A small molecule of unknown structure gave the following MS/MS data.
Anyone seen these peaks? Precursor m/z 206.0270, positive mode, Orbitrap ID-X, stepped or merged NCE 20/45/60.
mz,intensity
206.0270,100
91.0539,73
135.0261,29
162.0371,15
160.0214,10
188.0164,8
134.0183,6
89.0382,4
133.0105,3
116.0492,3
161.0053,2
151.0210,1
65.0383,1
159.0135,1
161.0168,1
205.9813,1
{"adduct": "[M+H]+", "neutral_mass": "205.0197", "fragments": "188.0164 C10H6NOS+, 162.0371 C9H8NS+, 160.0214 C9H6NS+, 89.0382 C7H5+", "formula": "C10H7NO2S", "rdbe": "8", "name": "3-(1,3-thiazol-4-yl)benzoic acid", "smiles": "O=C(O)c1cccc(-c2cscn2)c1"}
